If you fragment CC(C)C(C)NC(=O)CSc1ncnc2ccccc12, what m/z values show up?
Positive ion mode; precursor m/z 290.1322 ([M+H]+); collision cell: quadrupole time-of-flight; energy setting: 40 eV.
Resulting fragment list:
144.069 100
163.033 65 C8H7N2S+
177.048 42 C9H9N2S+
175.033 21 C9H7N2S+
135.081 14
147.056 10
129.045 9 C8H5N2+
86.096 8 C5H12N+
146.072 7
162.025 6 C8H6N2S+
131.061 6 C8H7N2+
117.057 5
Ion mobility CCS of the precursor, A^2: 172.7
